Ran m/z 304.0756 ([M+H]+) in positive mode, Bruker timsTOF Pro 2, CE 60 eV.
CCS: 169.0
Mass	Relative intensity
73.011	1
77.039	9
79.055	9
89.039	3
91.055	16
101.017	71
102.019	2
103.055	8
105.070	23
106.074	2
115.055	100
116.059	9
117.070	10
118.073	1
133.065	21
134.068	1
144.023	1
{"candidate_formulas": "C14H13N3O3S (+1.9 ppm), C11H11F6NO2 (-3.5 ppm), C7H16ClFN5O3P (+6.6 ppm), C16H14ClNO3 (+6.9 ppm), C8H18ClN3O5S (+9.1 ppm); 52 CHNOPSFCl formulas within 10 ppm", "formula": "C14H13N3O3S", "diagnostic_ions": "91.055 = benzyl/tropylium, 77.039 = phenyl", "smiles": "Cc1nnsc1C(=O)NC1CC(C(=O)O)c2ccccc21"}
